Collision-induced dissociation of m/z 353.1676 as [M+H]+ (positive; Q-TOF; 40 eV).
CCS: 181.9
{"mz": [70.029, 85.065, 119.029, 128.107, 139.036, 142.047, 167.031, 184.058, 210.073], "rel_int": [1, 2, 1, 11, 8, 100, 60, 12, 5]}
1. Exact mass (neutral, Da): 352.1598
2. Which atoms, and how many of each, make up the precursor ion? C18H23F2N2O3+
3. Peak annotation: 184.058 C9H8F2NO+; 167.031 C9H5F2O+; 142.047 C7H6F2N+; 139.036 C8H5F2+; 128.107 C7H14NO+
4. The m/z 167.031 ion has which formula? C9H5F2O+
5. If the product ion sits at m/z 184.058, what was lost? C9H15NO2
6. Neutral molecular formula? C18H22F2N2O3
7. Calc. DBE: 8
8. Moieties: amide; benzene ring; morpholine; aryl fluoride
9. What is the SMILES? CC(=O)NC(CC(=O)N1CCOCC12CCC2)c1ccc(F)cc1F
10. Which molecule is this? N-[1-(2,4-difluorophenyl)-3-{8-oxa-5-azaspiro[3.5]nonan-5-yl}-3-oxopropyl]acetamide
